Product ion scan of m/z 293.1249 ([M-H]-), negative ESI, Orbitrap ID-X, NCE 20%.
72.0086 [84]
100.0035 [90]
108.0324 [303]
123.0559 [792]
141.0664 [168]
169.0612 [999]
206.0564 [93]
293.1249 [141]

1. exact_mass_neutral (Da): 294.1328
2. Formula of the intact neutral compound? C13H18N4O4
3. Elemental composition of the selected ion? C13H17N4O4-
4. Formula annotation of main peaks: 206.0564 C9H8N3O3-, 169.0612 C7H9N2O3-, 141.0664 C6H9N2O2-, 123.0559 C6H7N2O-, 108.0324 C5H4N2O-
5. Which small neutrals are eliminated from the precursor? C4H9NO (morpholine) to 206.0564
6. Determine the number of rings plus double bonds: 7
7. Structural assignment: COc1ccc(NC(=O)NCC(=O)N2CCOCC2)cn1
